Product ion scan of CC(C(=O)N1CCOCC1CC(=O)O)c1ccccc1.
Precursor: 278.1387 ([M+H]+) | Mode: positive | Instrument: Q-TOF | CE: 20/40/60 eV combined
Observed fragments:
77.0390 [0.10] [C6H5+]; 79.0548 [0.08] [C6H7+]; 86.0606 [0.29] [C4H8NO+]; 103.0546 [0.09] [C8H7+]; 105.0705 [1.00] [C8H9+];
146.0820 [0.40] [C6H12NO3+]; 218.1188 [0.08] [C13H16NO2+]; 260.1292 [0.04] [C15H18NO3+]; 278.1399 [0.04] [C15H20NO4+]
CCS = 159.4
